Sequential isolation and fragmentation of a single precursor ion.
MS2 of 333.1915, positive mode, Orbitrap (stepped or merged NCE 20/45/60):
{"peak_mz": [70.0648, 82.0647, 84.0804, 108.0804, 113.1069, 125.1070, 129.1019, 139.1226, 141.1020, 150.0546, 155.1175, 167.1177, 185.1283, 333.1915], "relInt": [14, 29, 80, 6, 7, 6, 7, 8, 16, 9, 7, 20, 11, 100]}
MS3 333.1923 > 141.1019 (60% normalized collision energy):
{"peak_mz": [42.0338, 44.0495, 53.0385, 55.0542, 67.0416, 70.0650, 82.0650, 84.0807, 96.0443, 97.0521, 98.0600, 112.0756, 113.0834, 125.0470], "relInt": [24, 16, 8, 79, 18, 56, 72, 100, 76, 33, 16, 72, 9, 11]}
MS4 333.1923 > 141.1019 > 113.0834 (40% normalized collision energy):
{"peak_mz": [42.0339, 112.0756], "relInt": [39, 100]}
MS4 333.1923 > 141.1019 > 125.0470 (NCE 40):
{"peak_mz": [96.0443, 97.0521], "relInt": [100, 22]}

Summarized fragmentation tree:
C17H25N4O3+ -(C10H12N2O2)-> C7H13N2O+ -(CH2N)-> C6H11NO+
ADDUCT: [M+H]+
FORMULA: C17H24N4O3
SMILES: COc1cncc(C(=O)NC2CN(C3CCCN(C)C3=O)C2)c1C
NAME: 5-methoxy-4-methyl-N-[1-(1-methyl-2-oxopiperidin-3-yl)azetidin-3-yl]pyridine-3-carboxamide
